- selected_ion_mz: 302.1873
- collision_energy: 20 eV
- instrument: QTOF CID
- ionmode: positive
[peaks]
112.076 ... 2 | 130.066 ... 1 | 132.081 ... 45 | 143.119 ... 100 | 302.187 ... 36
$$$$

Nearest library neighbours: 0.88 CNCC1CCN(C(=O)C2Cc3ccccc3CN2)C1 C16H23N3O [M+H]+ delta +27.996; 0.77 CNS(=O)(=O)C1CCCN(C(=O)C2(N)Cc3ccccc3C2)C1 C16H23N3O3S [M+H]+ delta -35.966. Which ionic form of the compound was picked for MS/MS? [M+H]+. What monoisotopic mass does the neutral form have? 301.1790. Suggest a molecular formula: C17H23N3O2. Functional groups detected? amide; secondary amine; benzene ring; piperidine. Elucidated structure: C1(C(=O)N2CCCC(C(=O)NC)C2)Cc2ccccc2CN1. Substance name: N-methyl-1-(1,2,3,4-tetrahydroisoquinoline-3-carbonyl)piperidine-3-carboxamide.
